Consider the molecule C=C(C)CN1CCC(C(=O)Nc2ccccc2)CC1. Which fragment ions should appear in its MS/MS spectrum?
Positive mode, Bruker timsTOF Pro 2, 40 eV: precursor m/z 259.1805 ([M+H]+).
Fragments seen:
**Strong (30-100%)** 82.0649 / 138.1279 / 166.1230
**Medium (5-30%)** 94.0651 / 108.0809 / 133.0892 / 136.1125 / 148.1123
Collision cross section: 164.3
